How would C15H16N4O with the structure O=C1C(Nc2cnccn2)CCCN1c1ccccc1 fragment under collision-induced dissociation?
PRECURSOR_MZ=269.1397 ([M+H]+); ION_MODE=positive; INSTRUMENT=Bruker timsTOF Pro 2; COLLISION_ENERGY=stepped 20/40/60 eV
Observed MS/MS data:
S (above 30% of base peak): m/z 146.0970
M (5-30%): m/z 77.0393,104.0500,144.0813,148.0873,174.0919,176.0824,269.1403
W (below 5%): m/z 79.0299,120.0564,130.0658,133.0639,148.0510
